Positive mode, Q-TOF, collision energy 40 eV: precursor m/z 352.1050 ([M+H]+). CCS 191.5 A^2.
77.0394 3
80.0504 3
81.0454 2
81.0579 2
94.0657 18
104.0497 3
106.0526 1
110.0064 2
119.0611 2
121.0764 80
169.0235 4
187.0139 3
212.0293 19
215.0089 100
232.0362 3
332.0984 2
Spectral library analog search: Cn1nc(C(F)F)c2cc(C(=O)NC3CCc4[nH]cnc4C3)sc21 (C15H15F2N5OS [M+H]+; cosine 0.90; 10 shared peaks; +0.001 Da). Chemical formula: C15H15F2N5OS. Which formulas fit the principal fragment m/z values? 215.0089 C8H5F2N2OS+, 212.0293 C8H7FN3OS+, 169.0235 C7H6FN2S+, 121.0764 C7H9N2+, 94.0657 C6H8N+. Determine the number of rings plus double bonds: 10. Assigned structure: Cn1nc(C(F)F)c2cc(C(=O)NC3CCc4[nH]ncc4C3)sc21. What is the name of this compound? 3-(difluoromethyl)-1-methyl-N-(4,5,6,7-tetrahydro-1H-indazol-5-yl)-1H-thieno[2,3-c]pyrazole-5-carboxamide.
